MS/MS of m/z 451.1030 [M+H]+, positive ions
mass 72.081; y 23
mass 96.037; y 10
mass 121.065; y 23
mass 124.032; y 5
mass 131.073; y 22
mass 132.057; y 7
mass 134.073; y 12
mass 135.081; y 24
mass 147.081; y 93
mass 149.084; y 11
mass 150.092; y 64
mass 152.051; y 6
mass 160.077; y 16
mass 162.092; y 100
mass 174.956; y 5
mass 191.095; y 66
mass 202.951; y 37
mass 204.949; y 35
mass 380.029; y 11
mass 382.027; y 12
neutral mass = 450.0954
formula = C21H24BrFN2O3
precursor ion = C21H25BrFN2O3+
fragments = 202.951 C7H5BrFO+; 135.081 C9H11O+; 72.081 C4H10N+
smiles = COc1ccc(C(CNC(=O)COc2ccc(F)cc2Br)N2CCCC2)cc1
instrument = Bruker timsTOF Pro 2
collision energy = 40 eV
ccs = 197.8
